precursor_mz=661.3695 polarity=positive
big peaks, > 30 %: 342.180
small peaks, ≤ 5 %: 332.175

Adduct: [2M+Na]+
Formula: C17H25N3O3
Instrument: Bruker timsTOF Pro 2
Collision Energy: 40 eV
Ccs: 257.7
